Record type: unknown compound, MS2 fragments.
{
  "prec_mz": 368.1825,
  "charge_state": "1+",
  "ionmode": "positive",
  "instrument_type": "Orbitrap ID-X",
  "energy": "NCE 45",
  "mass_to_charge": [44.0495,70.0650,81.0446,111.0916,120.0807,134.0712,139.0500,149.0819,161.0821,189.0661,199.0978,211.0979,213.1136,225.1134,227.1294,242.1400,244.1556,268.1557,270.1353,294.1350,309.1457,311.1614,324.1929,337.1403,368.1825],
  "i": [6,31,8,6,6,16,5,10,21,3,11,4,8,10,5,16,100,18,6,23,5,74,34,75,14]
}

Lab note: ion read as [M+H]+, so M = 368.1825 - 1.0073 = 367.1752 Da.
Formula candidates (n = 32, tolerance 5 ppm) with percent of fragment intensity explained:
C10H22F5N7O2 -0.8 ppm, 80%
C18H21N7O2 -1.2 ppm, 100%
C11H26F4N5O2P -2.2 ppm, 75%
The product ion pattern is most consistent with C18H21N7O2 (mass error -1.2 ppm, RDBE 12).
Fragment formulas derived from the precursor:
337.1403 C17H17N6O2+, loss of CH5N
324.1929 C17H22N7+, loss of CO2
244.1556 C13H18N5+, loss of C5H4N2O2
242.1400 C13H16N5+, loss of C5H6N2O2
225.1134 C13H13N4+, loss of C5H9N3O2
199.0978 C11H11N4+, loss of C7H11N3O2
161.0821 C8H9N4+, loss of C10H13N3O2
134.0712 C7H8N3+, loss of C11H14N4O2
70.0650 C4H8N+, loss of C14H14N6O2; pyrrolinium (proline/pyrrolidine immonium)
Candidate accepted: Cc1cc2c(N3CC4CN(c5cc(=O)n(C)c(=O)[nH]5)CC4C3)nccn2n1, C18H21N7O2.
